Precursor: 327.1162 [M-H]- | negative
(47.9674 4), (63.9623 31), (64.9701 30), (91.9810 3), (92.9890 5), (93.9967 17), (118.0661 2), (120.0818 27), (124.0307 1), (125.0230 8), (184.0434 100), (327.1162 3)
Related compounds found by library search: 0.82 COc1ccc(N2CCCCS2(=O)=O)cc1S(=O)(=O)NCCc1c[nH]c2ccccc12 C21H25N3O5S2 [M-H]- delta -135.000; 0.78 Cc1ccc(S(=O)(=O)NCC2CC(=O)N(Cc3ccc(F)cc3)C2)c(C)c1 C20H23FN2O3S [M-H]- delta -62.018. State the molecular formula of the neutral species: C18H20N2O2S. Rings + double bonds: 10. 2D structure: Cc1ccc(S(=O)(=O)N(C)CCc2c[nH]c3ccccc23)cc1. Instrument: Orbitrap ID-X, MSn scans merged into one pseudo-MS2. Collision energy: merged NCE 20/30/40/60.
